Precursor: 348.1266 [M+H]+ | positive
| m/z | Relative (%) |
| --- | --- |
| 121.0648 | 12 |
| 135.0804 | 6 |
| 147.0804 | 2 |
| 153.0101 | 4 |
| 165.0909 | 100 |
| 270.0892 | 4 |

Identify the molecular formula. C18H21NO4S. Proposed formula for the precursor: C18H22NO4S+. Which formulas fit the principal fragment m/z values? 165.0909 C10H13O2+; 135.0804 C9H11O+; 121.0648 C8H9O+. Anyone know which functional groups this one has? amide, alcohol, methoxy, benzene ring, thiophene. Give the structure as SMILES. COc1ccc(C(CCO)NC(=O)c2cc3c(s2)CCOC3)cc1. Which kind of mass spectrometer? Orbitrap ID-X. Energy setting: NCE 15%.
